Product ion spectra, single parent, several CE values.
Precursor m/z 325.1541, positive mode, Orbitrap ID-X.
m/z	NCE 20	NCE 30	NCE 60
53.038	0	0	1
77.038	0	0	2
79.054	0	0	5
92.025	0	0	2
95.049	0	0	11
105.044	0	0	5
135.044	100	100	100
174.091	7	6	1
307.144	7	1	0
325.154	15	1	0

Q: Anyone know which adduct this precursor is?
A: [M+H]+
Q: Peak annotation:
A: 135.044 C8H7O2+, 95.049 C6H7O+
Q: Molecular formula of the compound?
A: C19H20N2O3
Q: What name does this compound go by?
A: 2-methoxy-N-[1-(4-methylphenyl)-2-oxopyrrolidin-3-yl]benzamide
Q: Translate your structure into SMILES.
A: COc1ccccc1C(=O)NC1CCN(c2ccc(C)cc2)C1=O
